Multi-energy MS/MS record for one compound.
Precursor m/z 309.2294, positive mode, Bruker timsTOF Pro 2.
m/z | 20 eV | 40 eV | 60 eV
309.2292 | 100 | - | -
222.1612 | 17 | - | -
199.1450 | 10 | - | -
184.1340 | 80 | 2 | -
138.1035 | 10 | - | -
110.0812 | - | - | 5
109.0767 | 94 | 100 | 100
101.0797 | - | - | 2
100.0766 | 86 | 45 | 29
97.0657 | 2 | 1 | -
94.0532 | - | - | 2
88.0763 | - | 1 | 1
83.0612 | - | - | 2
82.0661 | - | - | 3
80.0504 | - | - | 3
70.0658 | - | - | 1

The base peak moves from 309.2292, C16H29N4O2+, at the lowest energy to 109.0767, C6H9N2+, at the highest.
adduct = [M+H]+
formula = C16H28N4O2
smiles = Cc1cnn(C)c1CNCC1(N2CCOCC2)CCCOC1
